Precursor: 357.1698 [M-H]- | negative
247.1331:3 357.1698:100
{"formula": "C21H26O5", "precursor_ion": "C21H25O5-", "class": "Organic oxygen compounds / Organooxygen compounds", "np_class": "Polyketides > Aromatic polyketides > Catechols with side chains", "name": "Malabaricone C", "smiles": "O=C(CCCCCCCCc1ccc(O)c(O)c1)c1c(O)cccc1O", "instrument": "Orbitrap ID-X", "collision_energy": "NCE 20"}
